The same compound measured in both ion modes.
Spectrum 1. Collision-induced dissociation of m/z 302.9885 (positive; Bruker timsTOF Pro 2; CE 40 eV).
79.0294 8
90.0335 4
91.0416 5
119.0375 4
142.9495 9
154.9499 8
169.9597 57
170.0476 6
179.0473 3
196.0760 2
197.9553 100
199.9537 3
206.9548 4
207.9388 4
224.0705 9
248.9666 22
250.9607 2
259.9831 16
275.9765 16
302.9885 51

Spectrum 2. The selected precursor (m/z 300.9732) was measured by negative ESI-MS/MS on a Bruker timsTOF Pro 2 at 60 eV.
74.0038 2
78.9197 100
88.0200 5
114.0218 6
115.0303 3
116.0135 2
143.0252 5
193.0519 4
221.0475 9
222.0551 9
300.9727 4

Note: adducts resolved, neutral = 301.9812 from 302.9885 as [M+H]+, 301.9805 from 300.9732 as [M-H]-.
Question: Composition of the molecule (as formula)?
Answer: C12H7BrN4O
Question: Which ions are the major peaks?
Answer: from the [M-H]- precursor, 222.0551 C12H6N4O-, 221.0475 C12H5N4O-, 143.0252 C8H3N2O-, 114.0218 C7H2N2-, 78.9197 Br-
Question: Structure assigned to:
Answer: 6-bromo-2-(pyrimidin-4-yl)-3,4-dihydroquinazolin-4-one
Question: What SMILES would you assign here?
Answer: O=c1[nH]c(-c2ccncn2)nc2ccc(Br)cc12
